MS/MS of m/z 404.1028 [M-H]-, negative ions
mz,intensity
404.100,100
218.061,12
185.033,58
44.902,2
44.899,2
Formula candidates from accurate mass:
C20H15F4N3O2 (+0.1 ppm), C10H21F6N5OS2 (+2.2 ppm), C13H21F2NO11 (+4.5 ppm), C15H18F3N5O3S (+4.5 ppm); 85 CHNOPSFCl formulas within 5 ppm
Deduce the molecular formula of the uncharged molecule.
C20H15F4N3O2
functional_groups:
amide, alcohol, nitrile, benzene ring, indole, trifluoromethyl, aryl fluoride
SMILES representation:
CC(O)(Cn1ccc2cc(F)ccc21)C(=O)Nc1ccc(C#N)c(C(F)(F)F)c1
Identify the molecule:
(R)-UT-155
Which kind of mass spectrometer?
Orbitrap ID-X
Energy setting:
20% (normalized)
